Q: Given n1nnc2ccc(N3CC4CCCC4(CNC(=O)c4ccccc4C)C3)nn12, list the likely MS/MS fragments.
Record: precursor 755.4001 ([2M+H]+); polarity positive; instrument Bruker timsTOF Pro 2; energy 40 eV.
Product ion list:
378.204:100 (C20H24N7O+);322.193:33;257.165:5 (C16H21N2O+);119.050:8 (C8H7O+)
CCS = 271.8
